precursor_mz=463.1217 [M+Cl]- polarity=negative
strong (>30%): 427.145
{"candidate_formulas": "C20H22FN6O2P (-0.7 ppm), C21H24N4O4S (+1.1 ppm), C13H24Cl2F2N10 (-1.8 ppm); 105 CHNOPSFCl formulas within 5 ppm", "formula": "C21H24N4O4S", "fragments": "427.145 C21H23N4O4S-", "groups": "amide; sulfonamide; benzene ring; pyrimidine", "smiles": "CCCCN(C)S(=O)(=O)c1ccc(NC(=O)Cn2cnc3ccccc3c2=O)cc1", "instrument": "Orbitrap ID-X", "collision_energy": "20% (normalized)"}
